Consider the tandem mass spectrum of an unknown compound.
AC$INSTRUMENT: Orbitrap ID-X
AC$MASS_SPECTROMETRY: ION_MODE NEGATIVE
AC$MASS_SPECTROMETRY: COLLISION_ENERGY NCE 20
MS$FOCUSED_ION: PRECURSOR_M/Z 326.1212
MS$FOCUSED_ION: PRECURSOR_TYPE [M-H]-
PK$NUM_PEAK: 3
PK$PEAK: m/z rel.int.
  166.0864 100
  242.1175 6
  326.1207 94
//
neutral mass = 327.1293
formula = C19H21NO2S
smiles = O=C(NCC(O)c1ccc(-c2cccs2)cc1)C1CC=CCC1
